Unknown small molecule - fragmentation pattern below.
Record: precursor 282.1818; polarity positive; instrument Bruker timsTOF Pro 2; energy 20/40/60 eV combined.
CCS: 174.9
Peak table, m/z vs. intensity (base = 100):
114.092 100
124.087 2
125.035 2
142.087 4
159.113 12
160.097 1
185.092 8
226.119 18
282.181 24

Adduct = [M+H]+
Neutral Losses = C4H8 (butene) to 226.119
Formula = C14H23N3O3
Rdbe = 5
Groups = amide; tertiary amine; morpholine
Name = N-(3-tert-butyl-1,2-oxazol-5-yl)-2-(3-methylmorpholin-4-yl)acetamide
Smiles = CC1COCCN1CC(=O)Nc1cc(C(C)(C)C)no1
